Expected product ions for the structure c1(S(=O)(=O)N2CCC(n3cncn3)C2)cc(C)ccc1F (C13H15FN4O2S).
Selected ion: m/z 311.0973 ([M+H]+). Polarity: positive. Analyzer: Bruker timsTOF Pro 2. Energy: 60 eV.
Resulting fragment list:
70.041 (3, C2H4N3+), 83.030 (54), 89.039 (6), 97.046 (3, C6H6F+), 109.046 (100, C7H6F+)
CCS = 168.1
